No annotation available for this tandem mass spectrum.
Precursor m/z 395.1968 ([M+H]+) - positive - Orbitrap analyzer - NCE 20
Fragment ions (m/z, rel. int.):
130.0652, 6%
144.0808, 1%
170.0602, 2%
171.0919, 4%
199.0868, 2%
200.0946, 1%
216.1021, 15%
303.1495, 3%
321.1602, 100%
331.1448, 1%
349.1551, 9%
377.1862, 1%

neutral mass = 394.1893
fragments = 349.1551 C21H21N2O3+; 321.1602 C20H21N2O2+; 216.1021 C13H14NO2+; 171.0919 C11H11N2+; 130.0652 C9H8N+
neutral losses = C2H6O (ethanol) to 349.1551, C3H6O2 (C3H6O2 (methyl acetate or propionic acid)) to 321.1602
formula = C23H26N2O4
smiles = CCOC(=O)C(Cc1c[nH]c2ccccc12)NC(=O)COc1ccc(CC)cc1
